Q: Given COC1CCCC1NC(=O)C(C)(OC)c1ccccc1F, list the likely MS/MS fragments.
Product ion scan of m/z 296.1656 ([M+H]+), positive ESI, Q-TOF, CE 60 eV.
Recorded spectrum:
+++ (above 30% of base peak) | 101.0391 [C8H5+]	121.0455 [C8H6F+]	138.0718 [C8H9FN+]
++ (5-30%) | 67.0552 [C5H7+]	75.0239	77.0395	91.0545	103.0549	109.0456 [C7H6F+]	123.0610 [C8H8F+]
+ (below 5%) | 65.0394	74.0159	82.0659 [C5H8N+]	97.0452 [C6H6F+]	97.0652 [C6H9O+]	123.0247	148.0560 [C9H7FN+]
